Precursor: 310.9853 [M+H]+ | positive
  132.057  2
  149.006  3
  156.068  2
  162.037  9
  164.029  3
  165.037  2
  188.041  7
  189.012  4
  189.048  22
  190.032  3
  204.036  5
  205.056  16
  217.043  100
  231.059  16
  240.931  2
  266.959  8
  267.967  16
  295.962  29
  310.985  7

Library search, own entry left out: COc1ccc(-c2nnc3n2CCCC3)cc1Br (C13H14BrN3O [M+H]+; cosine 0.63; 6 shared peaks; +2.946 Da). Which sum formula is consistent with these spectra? C12H11BrN2OS. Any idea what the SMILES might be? COc1ccc(C2=CSC3=NCCN23)cc1Br. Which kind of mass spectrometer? Orbitrap ID-X. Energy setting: NCE 60.
